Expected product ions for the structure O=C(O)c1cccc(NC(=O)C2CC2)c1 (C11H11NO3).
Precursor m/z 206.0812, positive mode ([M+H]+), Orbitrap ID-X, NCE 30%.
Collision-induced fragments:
<mzs>69.0331 94.0648 120.0441 136.0390 138.0547 164.0340 178.0861 188.0704</mzs>
<intensities>72 24 15 23 20 29 11 100</intensities>
